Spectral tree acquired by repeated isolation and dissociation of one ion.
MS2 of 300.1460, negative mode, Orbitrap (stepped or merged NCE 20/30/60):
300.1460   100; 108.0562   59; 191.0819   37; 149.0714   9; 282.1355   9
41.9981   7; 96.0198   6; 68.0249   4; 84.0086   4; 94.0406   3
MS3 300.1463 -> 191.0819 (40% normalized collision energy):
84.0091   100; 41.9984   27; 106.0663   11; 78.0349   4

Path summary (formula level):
C15H18N5O2- -(C5H7N3)-> C10H11N2O2-
ADDUCT	[M-H]-
FORMULA	C15H19N5O2
SMILES	CCc1cnccc1C(=O)NCC1CCC(c2ncn[nH]2)O1
